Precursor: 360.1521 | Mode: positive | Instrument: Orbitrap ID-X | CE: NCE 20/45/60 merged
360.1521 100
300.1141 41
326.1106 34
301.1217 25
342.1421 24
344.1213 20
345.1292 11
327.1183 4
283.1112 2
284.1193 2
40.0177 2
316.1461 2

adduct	[M+H]+
formula	C20H18BN3O3
fragments	326.1106 C19H13BN3O2+; 301.1217 C19H15N3O+; 300.1141 C19H14N3O+
smiles	COc1c(B(O)O)cccc1-c1nc2ccc3[nH]ncc3c2c2c1CCC2
